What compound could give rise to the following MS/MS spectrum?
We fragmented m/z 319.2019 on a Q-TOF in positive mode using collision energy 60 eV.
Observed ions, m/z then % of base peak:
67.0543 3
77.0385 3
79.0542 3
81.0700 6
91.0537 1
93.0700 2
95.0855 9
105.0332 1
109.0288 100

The [M+H-H2O]+ assignment implies a neutral mass of 319.2019 + 17.0033 = 336.2052 Da.
Formula: C18H28N2O4, +0.8 ppm, RDBE 6 (one of 25 candidates at 10 ppm).
Fragments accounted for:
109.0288 C6H5O2+, loss of C12H22N2O
95.0855 C7H11+, loss of C11H16N2O3
81.0700 C6H9+, loss of C12H18N2O3
79.0542 C6H7+, loss of C12H20N2O3
67.0543 C5H7+, loss of C13H20N2O3
Substructures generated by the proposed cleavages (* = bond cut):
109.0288 *C(=O)c1ccoc1C
81.0700 *C(C)CC(*)(C)C
67.0543 *CC(C)(C)C*
Structure: Cc1occc1C(=O)NCC(=O)NC1(CO)CC(C)CC(C)(C)C1 (C18H28N2O4).
